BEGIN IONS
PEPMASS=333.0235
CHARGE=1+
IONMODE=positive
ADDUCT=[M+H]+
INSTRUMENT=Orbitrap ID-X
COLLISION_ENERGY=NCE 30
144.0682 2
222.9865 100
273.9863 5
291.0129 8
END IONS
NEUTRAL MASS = 332.0160
PRECURSOR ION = C15H14BrN2O2+
FRAGMENTS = 291.0129 C13H12BrN2O+, 273.9863 C13H9BrNO+, 222.9865 C9H8BrN2+
NEUTRAL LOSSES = C2H2O (ketene) to 291.0129
FORMULA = C15H13BrN2O2
RDBE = 10
GROUPS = amide; benzene ring; furan; aryl bromide
SMILES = c1cc(C2=NN(C(C)=O)C(c3ccco3)C2)ccc1Br
